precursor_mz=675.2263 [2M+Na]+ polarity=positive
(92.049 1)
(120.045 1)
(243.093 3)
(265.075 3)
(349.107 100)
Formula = C17H15FN4O2
Smiles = Cc1cccc(C(=O)NC(c2noc(C)n2)c2ccccc2F)n1
Instrument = Bruker timsTOF Pro 2
Collision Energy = 20/40/60 eV combined
Ccs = 263.7
